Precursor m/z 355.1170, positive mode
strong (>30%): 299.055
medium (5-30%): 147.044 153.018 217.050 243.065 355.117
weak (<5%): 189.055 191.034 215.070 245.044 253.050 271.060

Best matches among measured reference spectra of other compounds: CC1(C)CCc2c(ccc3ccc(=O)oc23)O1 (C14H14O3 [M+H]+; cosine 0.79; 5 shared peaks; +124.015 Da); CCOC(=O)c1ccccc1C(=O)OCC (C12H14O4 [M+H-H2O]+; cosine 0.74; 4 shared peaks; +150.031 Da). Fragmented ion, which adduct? [M+H]+. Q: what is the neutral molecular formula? C20H18O6. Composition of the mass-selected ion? C20H19O6+. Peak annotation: 299.055 C16H11O6+; 271.060 C15H11O5+; 243.065 C14H11O4+; 153.018 C7H5O4+. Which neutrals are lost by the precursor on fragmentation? C4H8 (butene) to 299.055. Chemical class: Phenylpropanoids and polyketides > Isoflavonoids. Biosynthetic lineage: Shikimates and Phenylpropanoids > Isoflavonoids > Isoflavones. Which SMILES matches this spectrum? CC(C)=CCc1c(O)ccc(-c2coc3cc(O)cc(O)c3c2=O)c1O. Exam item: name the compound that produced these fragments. Licoisoflavone A. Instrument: Orbitrap ID-X. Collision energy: stepped or merged NCE 20/30/60.
